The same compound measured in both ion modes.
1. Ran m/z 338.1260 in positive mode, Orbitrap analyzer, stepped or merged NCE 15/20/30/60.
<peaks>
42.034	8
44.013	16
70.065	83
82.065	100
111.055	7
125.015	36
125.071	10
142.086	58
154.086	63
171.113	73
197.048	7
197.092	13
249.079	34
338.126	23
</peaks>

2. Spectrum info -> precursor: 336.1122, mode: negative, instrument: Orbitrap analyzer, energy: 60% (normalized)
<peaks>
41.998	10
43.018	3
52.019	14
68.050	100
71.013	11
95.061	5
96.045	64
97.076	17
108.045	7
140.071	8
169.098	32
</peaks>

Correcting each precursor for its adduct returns 337.1187 from 338.1260 as [M+H]+, 337.1195 from 336.1122 as [M-H]-.
{"formula": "C16H20ClN3O3", "fragments": "from the [M-H]- precursor, 169.098 C8H13N2O2-; 97.076 C5H9N2-; 96.045 C5H6NO-; 68.050 C4H6N-; 52.019 C3H2N-", "smiles": "CC1OC2(CCN(C(=O)NCc3ccccc3Cl)CC2)NC1=O"}
